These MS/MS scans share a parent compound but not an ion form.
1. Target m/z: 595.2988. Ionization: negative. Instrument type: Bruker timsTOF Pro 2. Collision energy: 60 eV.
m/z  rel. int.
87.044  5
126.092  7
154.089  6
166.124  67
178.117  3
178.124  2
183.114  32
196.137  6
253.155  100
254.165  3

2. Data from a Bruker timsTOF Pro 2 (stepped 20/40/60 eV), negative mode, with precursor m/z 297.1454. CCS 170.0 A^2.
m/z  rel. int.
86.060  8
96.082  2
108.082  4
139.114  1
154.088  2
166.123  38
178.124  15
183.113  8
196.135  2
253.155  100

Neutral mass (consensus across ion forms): 298.1530 from 595.2988 as [2M-H]-; 298.1527 from 297.1454 as [M-H]-
Top-ranked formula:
C14H22N2O5
Exercise: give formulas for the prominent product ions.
from the [2M-H]- precursor, 253.155 C13H21N2O3-; 183.114 C9H15N2O2-; 166.124 C10H16NO-; 154.089 C8H12NO2-; 126.092 C7H12NO-
Any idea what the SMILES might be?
CNC(=O)C12CCOCC1CN(C(=O)C(C)(C)C(=O)O)C2
